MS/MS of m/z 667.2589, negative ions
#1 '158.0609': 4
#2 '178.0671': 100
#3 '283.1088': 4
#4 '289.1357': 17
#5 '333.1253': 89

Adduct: [2M-H]-
Neutral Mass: 334.1329
Formula: C17H19FN2O4
Smiles: CC1(C(=O)O)CCN(C(=O)c2cc(N3CCCC3=O)ccc2F)C1
Name: 1-[2-fluoro-5-(2-oxopyrrolidin-1-yl)benzoyl]-3-methylpyrrolidine-3-carboxylic acid
Instrument: Bruker timsTOF Pro 2
Collision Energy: 60 eV
Ccs: 243.1
